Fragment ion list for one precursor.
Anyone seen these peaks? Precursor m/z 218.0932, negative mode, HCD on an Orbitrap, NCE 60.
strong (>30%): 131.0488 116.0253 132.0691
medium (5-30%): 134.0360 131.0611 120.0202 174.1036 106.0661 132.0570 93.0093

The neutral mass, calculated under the [M-H]- assumption, is 218.0932 + 1.0073 = 219.1005 Da.
Only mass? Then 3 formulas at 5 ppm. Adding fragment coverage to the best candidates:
C11H13N3O2 -1.4 ppm, 100%
C6H14ClN7 +2.5 ppm, 15%
C6H13F4N3O +4.6 ppm, 29%
Under C11H13N3O2, m/z 174.1036 reads as C10H12N3-; under C6H13F4N3O it has no valid formula.
Of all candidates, C11H13N3O2 explains the product ions best (-1.4 ppm, RDBE 7).
Diagnostic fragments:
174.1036 C10H12N3-, loss of carbon dioxide (CO2)
134.0360 C6H4N3O-, loss of C5H8O
132.0570 C7H6N3-, loss of C4H6O2
131.0488 C7H5N3-, loss of C4H7O2
116.0253 C6H2N3-, loss of C5H10O2
So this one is 1-Isopropyl-6-methyl-1H-pyrazolo[3,4-b]pyridine-4-carboxylic acid, C11H13N3O2, with SMILES Cc1cc(C(=O)O)c2cnn(C(C)C)c2n1.
